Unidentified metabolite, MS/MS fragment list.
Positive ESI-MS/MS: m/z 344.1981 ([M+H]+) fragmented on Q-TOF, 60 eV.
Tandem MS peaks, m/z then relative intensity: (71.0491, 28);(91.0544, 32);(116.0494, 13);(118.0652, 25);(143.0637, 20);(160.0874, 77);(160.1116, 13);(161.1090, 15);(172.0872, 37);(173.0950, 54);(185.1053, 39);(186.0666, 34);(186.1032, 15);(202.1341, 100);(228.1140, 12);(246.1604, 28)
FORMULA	C19H25N3O3
NAME	N-[1-(2-hydroxyethyl)-3-(4-propylphenyl)-1H-pyrazol-5-yl]oxolane-2-carboxamide
SMILES	CCCc1ccc(-c2cc(NC(=O)C3CCCO3)n(CCO)n2)cc1
